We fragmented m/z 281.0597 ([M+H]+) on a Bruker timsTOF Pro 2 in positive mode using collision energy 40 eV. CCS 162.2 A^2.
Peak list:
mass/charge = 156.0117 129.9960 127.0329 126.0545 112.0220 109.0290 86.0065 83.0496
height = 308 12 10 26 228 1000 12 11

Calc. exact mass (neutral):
280.0518
What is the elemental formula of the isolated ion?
C12H13N2O4S+
Assigned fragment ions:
156.0117 C6H6NO2S+; 112.0220 C5H6NS+; 109.0290 C6H5O2+
The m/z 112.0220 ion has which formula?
C5H6NS+
Neutral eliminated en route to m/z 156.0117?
C6H7NO2
What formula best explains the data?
C12H12N2O4S
Hydrogen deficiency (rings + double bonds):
8
What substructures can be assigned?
carboxylic acid; amide; furan; thiazole
Can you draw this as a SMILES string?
Cc1ccc(C(=O)NC(C)c2ncc(C(=O)O)s2)o1
